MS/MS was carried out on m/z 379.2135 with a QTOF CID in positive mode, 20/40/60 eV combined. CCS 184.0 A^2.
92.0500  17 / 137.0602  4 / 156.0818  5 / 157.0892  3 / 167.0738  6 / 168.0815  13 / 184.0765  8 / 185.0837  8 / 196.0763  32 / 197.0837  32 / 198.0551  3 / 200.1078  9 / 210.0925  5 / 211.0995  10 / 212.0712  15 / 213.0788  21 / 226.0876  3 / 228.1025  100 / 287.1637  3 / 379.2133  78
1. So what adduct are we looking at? [M+H]+
2. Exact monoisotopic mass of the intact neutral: 378.2056
3. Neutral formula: C22H26N4O2
4. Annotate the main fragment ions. 228.1025 C14H14NO2+; 212.0712 C13H10NO2+; 196.0763 C13H10NO+; 168.0815 C12H10N+; 92.0500 C6H6N+
5. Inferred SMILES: COc1ccc(OCc2ccccn2)c(CN2CCCC2c2cnn(C)c2)c1
